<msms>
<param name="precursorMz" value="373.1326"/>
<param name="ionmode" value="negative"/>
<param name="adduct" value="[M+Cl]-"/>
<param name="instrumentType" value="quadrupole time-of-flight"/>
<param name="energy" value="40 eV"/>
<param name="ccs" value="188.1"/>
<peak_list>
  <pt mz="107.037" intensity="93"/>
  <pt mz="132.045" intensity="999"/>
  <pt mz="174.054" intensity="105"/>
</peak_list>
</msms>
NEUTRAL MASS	338.1630
FORMULA	C20H22N2O3
FRAGMENTS	174.054 C10H8NO2-; 132.045 C8H6NO-
SMILES	CCC1CN(C(=O)Cc2ccccc2NC(C)=O)c2ccccc2O1
NAME	N-{2-[2-(2-ethyl-3,4-dihydro-2H-1,4-benzoxazin-4-yl)-2-oxoethyl]phenyl}acetamide
